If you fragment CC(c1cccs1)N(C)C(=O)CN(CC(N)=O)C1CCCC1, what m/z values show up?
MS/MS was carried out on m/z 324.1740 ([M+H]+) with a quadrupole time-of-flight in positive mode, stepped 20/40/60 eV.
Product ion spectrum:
111.0268	100	C6H7S+
214.1558	41	C10H20N3O2+
169.1343	30	C9H17N2O+
101.0716	16	C4H9N2O+
155.1189	7	C8H15N2O+
77.0391	6	C6H5+
146.0933	6	C5H12N3O2+
324.1750	3	C16H26N3O2S+
279.1539	2	C15H23N2OS+
87.0557	2	C3H7N2O+
